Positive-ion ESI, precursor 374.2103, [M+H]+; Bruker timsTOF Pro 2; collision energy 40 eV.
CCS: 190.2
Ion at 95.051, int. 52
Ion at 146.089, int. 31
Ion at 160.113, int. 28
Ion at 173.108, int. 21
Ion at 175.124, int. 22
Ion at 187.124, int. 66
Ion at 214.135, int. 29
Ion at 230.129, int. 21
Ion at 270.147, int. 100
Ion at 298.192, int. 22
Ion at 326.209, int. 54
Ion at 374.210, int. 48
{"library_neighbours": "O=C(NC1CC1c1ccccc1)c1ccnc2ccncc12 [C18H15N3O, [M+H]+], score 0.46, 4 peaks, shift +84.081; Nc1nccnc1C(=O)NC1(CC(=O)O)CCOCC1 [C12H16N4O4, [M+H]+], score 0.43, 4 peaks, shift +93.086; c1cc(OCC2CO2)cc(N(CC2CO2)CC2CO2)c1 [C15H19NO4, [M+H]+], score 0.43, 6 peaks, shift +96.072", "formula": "C18H24FN7O", "fragments": "326.209 C17H24N7+; 95.051 C6H7O+", "groups": "amide, pyrrolidine", "smiles": "O=C(NCC12CCCC1CN(c1ccc3nnnn3n1)C2)C1(F)CCCC1"}
